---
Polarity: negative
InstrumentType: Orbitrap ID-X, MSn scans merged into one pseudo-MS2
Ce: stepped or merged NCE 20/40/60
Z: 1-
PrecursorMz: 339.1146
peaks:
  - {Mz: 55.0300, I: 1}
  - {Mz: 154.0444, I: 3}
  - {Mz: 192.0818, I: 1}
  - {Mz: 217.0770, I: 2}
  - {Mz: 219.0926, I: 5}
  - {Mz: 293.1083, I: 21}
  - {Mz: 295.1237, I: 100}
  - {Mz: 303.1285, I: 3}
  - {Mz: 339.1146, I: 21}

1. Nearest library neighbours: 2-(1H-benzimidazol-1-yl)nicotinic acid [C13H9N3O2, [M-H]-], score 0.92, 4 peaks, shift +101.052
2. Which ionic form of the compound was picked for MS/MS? [M-H]-
3. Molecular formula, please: C22H16N2O2
4. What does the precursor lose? CO2 (carbon dioxide) to 295.1237, CH2O2 (formic acid (or H2O + CO)) to 293.1083
5. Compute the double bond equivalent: 16
6. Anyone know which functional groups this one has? carboxylic acid; benzene ring; imidazole
7. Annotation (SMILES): O=C(O)c1ccc(-c2nc(-c3ccccc3)c(-c3ccccc3)[nH]2)cc1
